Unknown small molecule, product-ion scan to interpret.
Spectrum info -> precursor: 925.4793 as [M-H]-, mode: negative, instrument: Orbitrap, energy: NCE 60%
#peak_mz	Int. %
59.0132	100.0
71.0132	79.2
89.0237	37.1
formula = C47H74O18
name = Chikusetsusaponin-Ib
smiles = C1CC2(C)C(CC=C3C4CC(C)(C)CCC4(C(=O)O)CCC32C)C2(C)CCC(OC3OC(C(=O)OC4OC(CO)C(O)C(O)C4O)C(OC4OC(CO)C(O)C4O)C(O)C3O)C(C)(C)C12
